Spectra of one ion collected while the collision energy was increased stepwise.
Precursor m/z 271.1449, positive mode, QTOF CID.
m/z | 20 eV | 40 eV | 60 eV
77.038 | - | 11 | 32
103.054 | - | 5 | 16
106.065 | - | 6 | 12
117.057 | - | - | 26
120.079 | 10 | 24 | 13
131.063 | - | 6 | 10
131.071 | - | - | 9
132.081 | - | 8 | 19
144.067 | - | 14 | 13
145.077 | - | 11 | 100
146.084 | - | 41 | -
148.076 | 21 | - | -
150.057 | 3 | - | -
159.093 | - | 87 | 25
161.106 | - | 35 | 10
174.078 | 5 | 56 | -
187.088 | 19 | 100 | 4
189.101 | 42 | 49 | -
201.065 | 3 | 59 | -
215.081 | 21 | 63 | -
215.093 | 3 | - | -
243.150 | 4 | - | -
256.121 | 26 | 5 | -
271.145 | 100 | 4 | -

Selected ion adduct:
[M+H-H2O]+
Base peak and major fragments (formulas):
256.121 C15H16N2O2+, 215.081 C12H11N2O2+, 201.065 C11H9N2O2+, 189.101 C11H13N2O+, 187.088 C11H11N2O+, 174.078 C10H10N2O+, 159.093 C10H11N2+, 148.076 C9H10NO+
Identify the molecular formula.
C16H20N2O3
Best-matching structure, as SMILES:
Cc1ccc(NC(=O)c2cc(CCC(C)O)on2)c(C)c1
